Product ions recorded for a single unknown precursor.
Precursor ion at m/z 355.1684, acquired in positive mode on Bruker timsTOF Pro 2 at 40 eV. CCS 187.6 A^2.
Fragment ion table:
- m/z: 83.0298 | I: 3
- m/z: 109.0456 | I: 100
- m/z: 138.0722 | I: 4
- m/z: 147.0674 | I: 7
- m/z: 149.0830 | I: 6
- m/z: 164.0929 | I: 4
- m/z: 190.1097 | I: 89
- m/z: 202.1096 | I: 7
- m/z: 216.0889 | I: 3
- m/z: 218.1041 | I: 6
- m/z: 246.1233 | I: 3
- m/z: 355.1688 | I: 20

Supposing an [M+H]+ ion, M works out to 355.1684 - 1.0073 = 354.1611 Da.
Formula: C18H19FN6O, +1.9 ppm, RDBE 12 (one of 60 candidates at 10 ppm).
Proposed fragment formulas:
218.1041 C10H12N5O+, loss of C8H8FN
216.0889 C10H10N5O+, loss of C8H10FN
164.0929 C7H10N5+, loss of C11H10FNO
138.0722 C8H9FN+, loss of C10H11N5O
109.0456 C7H6F+, loss of C11H14N6O; fluorobenzyl
Explained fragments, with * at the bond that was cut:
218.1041 *CC(Nc1nc(C)nc2c1cnn2C)C(*)=O
216.0889 *CC(Nc1nc(C)nc2c1cnn2C)C(*)=O
164.0929 *Nc1nc(C)nc2c1cnn2C
138.0722 *CN(*)Cc1ccc(F)cc1
Identification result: 3-({1,6-dimethyl-1H-pyrazolo[3,4-d]pyrimidin-4-yl}amino)-1-[(4-fluorophenyl)methyl]pyrrolidin-2-one (C18H19FN6O) with SMILES Cc1nc(NC2CCN(Cc3ccc(F)cc3)C2=O)c2cnn(C)c2n1.
